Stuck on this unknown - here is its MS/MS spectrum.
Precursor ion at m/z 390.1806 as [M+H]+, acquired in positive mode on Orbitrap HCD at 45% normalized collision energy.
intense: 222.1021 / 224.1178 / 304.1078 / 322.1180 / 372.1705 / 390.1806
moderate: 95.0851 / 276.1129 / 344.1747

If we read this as [M+H]+, the neutral should be 390.1806 - 1.0073 = 389.1733 Da.
Within 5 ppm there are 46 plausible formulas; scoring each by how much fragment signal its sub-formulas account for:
C13H21F2N9O3 -0.6 ppm, 100%
C13H29F2N5O2S2 +0.6 ppm, 100%
C23H23N3O3 -1.6 ppm, 100%
Result: C23H23N3O3 (-1.6 ppm, RDBE 14). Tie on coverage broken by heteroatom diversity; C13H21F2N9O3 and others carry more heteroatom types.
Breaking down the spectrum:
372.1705 C23H22N3O2+, loss of water (H2O)
344.1747 C22H22N3O+, loss of formic acid (or H2O + CO) (CH2O2)
322.1180 C18H16N3O3+, loss of isoprene (C5H8)
304.1078 C18H14N3O2+, loss of C5H10O
276.1129 C17H14N3O+, loss of C6H10O2
224.1178 C14H14N3+, loss of C9H10O3
222.1021 C14H12N3+, loss of C9H12O3
95.0851 C7H11+, loss of C16H13N3O3
Suggested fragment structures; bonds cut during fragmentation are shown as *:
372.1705 *C(=O)C1CC=C(C)CC1C(=O)Nc1ccc(-c2cn3cccc(C)c3n2)cc1
344.1747 *C1CC=C(C)CC1C(=O)Nc1ccc(-c2cn3cccc(C)c3n2)cc1
322.1180 *C(C(=O)O)C(*)C(=O)Nc1ccc(-c2cn3cccc(C)c3n2)cc1
276.1129 *CC(*)C(=O)Nc1ccc(-c2cn3cccc(C)c3n2)cc1
Formula C23H23N3O3 - structure CC1=CCC(C(=O)O)C(C(=O)Nc2ccc(-c3cn4cccc(C)c4n3)cc2)C1.
